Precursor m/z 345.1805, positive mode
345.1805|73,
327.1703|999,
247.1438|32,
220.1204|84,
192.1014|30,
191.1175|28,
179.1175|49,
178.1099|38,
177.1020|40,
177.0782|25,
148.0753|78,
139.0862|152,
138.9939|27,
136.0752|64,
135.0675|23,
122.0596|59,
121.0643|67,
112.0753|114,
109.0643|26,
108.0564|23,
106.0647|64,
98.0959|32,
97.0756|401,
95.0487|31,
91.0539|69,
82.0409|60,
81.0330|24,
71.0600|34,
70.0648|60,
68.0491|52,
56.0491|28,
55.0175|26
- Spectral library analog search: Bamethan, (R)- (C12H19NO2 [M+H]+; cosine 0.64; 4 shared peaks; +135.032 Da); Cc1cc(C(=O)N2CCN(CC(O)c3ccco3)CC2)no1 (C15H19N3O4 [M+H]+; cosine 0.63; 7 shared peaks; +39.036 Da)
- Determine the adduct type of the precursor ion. [M+H]+
- Possible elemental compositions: C19H24N2O4 (-1.1 ppm), C19H30ClFS (-2.5 ppm), C12H24N8O2S (-3.1 ppm), C19H27ClF2O (+4.0 ppm); 25 CHNOPSFCl formulas within 5 ppm
- Identify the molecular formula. C19H24N2O4
- Can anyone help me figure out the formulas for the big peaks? 327.1703 C19H23N2O3+, 220.1204 C12H16N2O2+, 148.0753 C9H10NO+, 139.0862 C7H11N2O+, 121.0643 C8H9O+, 112.0753 C6H10NO+, 97.0756 C5H9N2+, 91.0539 C7H7+
- Best-matching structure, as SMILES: Cc1ccccc1OCC(=O)N1CCN(CC(O)c2ccco2)CC1
- MS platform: Orbitrap ID-X
- Collision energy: NCE 20/30/60 merged
